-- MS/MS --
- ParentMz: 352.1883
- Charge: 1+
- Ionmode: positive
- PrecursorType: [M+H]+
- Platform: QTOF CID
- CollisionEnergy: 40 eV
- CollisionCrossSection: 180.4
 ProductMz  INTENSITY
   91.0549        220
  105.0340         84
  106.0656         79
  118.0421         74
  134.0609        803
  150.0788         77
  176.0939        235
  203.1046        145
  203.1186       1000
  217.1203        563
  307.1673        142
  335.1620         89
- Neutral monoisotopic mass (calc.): 351.1808
- Precursor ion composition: C18H22N7O+
- Fragment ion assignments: 217.1203 C10H13N6+; 203.1186 C12H15N2O+; 176.0939 C8H10N5+; 134.0609 C8H8NO+; 91.0549 C7H7+
- Which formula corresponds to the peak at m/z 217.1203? C10H13N6+
- Single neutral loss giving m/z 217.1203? C8H9NO
- Which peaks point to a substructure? 105.0340 = benzoyl; 91.0549 = benzyl/tropylium
- Formula: C18H21N7O
- How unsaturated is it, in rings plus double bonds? 12
- Functional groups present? amide; primary amine; aniline nitrogen; benzene ring; piperazine; pyrimidine
- Inferred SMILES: Cc1cc(N2CCN(C(=O)c3ccc(CN)cc3)CC2)n2ncnc2n1
